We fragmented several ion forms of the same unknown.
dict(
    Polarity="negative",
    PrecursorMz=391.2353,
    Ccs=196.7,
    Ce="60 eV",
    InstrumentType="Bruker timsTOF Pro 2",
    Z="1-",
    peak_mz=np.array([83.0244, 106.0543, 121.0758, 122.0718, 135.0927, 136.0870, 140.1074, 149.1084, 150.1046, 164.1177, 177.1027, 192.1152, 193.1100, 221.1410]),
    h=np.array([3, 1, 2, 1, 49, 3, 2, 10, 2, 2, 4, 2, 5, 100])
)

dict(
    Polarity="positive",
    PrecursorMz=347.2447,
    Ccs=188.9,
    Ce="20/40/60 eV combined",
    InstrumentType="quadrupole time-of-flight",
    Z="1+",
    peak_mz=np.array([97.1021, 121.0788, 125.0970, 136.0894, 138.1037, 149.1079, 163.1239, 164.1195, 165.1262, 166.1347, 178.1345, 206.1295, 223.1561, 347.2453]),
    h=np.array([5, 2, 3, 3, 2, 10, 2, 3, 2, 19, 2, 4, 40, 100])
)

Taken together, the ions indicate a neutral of 346.2371 from 391.2353 as [M+HCOO]-; 346.2374 from 347.2447 as [M+H]+.
{"formula": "C19H30N4O2", "fragments": "from the [M+HCOO]- precursor, 221.1410 C11H17N4O-, 193.1100 C9H13N4O-, 177.1027 C10H13N2O-, 149.1084 C9H13N2-, 135.0927 C8H11N2-", "smiles": "CCN(C)c1cc(CNC(=O)CNC(=O)CC2CCCCC2)ccn1"}
